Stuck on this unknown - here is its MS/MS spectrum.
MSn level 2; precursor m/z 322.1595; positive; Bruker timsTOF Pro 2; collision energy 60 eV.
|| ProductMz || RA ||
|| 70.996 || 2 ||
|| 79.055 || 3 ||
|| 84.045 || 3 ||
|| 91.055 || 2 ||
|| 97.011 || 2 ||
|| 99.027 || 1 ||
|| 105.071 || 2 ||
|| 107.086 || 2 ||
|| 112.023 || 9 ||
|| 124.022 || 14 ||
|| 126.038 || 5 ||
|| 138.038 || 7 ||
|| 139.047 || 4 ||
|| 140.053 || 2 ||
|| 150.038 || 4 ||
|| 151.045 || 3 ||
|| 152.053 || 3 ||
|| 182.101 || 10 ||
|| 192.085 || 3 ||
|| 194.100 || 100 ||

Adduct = [M+H]+
Neutral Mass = 321.1511
Precursor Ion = C16H24N3O2S+
Fragments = 194.100 C11H16NS+; 182.101 C10H16NS+; 138.038 C7H8NS+; 124.022 C6H6NS+; 112.023 C5H6NS+
Formula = C16H23N3O2S
Rdbe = 7
Groups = amide; lactam; thiazole
Smiles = O=C1CCC(C(=O)NCCc2nc(C3CCCCC3)cs2)N1
Name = N-[2-(4-cyclohexyl-1,3-thiazol-2-yl)ethyl]-5-oxopyrrolidine-2-carboxamide
